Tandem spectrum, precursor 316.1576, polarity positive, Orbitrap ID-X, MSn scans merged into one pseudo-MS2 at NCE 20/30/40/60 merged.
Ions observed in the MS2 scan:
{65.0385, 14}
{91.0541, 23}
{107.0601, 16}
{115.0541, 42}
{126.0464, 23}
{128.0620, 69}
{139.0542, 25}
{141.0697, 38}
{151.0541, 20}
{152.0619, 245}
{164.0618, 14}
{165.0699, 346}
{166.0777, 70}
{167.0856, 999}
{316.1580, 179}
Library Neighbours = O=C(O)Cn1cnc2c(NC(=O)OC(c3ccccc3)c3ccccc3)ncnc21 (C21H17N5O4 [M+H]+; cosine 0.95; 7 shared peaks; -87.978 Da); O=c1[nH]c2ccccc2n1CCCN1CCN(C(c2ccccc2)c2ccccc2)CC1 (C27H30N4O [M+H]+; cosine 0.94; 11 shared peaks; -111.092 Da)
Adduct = [M]+
Candidate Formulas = C21H20N2O (+1.9 ppm), C11H21FN8S (-3.9 ppm), C20H25ClO (-3.9 ppm), C12H27Cl2FN4 (-4.8 ppm); 18 CHNOPSFCl formulas within 5 ppm
Formula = C21H20N2O
Diagnostic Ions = 91.0541 = benzyl/tropylium
Rdbe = 13
Groups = amide; aniline nitrogen; benzene ring
Smiles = CC(=O)Nc1ccc(NCc2ccc(-c3ccccc3)cc2)cc1
